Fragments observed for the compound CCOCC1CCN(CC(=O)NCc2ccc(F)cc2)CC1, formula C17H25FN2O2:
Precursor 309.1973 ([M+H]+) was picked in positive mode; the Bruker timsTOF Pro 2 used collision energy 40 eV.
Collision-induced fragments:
82.0650 7 C5H8N+
95.0728 8 C6H9N+
108.0812 6 C7H10N+
109.0449 17 C7H6F+
110.0967 100 C7H12N+
112.1125 11 C7H14N+
156.1389 53 C9H18NO+
263.1554 9 C15H20FN2O+
Ion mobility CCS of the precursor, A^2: 179.4
